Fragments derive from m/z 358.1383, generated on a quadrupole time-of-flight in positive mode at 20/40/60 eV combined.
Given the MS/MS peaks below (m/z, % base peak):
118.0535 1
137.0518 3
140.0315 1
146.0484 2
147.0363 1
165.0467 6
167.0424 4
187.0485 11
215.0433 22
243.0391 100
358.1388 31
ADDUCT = [M+H]+
FORMULA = C16H18F3N3O3
SMILES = CN(CC1CCCO1)C(=O)c1ccc2c(c1)[nH]c(=O)n2CC(F)(F)F
